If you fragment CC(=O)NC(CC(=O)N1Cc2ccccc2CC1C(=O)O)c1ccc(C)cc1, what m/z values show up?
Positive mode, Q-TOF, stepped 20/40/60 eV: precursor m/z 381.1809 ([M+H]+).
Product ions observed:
strong (> 30 %)	120.081 [C8H10N+],130.066 [C9H8N+],132.082 [C9H10N+],145.065 [C10H9O+],162.092 [C10H12NO+],176.071 [C10H10NO2+],178.087 [C10H12NO2+],204.103 [C12H14NO2+]
Collision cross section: 194.2
